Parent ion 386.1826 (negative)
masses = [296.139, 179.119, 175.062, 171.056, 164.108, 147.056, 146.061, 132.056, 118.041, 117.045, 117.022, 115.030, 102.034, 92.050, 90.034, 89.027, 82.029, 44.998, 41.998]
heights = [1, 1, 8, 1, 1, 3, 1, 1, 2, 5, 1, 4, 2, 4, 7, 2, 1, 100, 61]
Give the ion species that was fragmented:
[M+HCOO]-
Elemental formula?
C18H23N5O2
What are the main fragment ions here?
175.062 C8H7N4O-, 117.045 C7H5N2-, 115.030 C7H3N2-, 92.050 C6H6N-, 90.034 C6H4N-, 41.998 CNO-
Key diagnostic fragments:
41.998 = cyanate
What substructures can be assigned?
amide, lactam, benzene ring
Can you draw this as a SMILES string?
Cn1nnc2cc(C(=O)NC3CC(=O)N(C4CCCCC4)C3)ccc21
MS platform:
Orbitrap ID-X
Collision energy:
NCE 60
